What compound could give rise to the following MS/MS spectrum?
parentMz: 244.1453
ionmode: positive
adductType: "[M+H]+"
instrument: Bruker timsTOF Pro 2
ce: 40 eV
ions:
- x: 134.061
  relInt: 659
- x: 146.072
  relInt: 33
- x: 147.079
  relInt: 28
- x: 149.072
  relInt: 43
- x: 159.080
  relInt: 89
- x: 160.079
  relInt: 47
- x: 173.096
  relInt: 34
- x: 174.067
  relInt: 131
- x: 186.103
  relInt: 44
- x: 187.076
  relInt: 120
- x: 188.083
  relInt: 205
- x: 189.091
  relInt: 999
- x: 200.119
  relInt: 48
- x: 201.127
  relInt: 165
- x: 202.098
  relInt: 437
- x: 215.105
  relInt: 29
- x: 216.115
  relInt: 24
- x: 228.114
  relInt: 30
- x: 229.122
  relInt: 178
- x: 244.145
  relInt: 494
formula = C14H17N3O
name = 3-(4-methoxyphenyl)-5H,6H,7H,8H,9H-[1,2,4]triazolo[4,3-a]azepine
smiles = COc1ccc(-c2nnc3n2CCCCC3)cc1
